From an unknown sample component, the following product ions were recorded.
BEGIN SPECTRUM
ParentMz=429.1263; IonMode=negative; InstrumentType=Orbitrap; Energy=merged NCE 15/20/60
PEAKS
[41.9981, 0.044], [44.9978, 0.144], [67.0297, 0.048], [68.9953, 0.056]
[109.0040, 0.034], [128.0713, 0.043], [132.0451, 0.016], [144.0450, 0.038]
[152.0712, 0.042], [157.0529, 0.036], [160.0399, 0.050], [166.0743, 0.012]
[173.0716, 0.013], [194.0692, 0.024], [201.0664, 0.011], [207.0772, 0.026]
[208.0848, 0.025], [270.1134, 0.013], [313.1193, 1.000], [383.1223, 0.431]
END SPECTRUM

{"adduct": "[M+HCOO]-", "formula": "C18H19F3N2O4", "smiles": "O=C(NCC(O)(c1ccccc1)C(F)(F)F)c1coc(C2CCOCC2)n1"}
